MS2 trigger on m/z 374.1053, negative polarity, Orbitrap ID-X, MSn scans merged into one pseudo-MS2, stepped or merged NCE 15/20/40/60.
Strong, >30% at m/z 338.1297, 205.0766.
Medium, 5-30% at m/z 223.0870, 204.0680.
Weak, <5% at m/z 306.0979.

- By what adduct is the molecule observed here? [M+Cl]-
- What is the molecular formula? C22H17N3O
- Which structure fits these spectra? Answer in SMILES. Cc1cccc(NC(=O)c2cc(-c3ccncc3)nc3ccccc23)c1
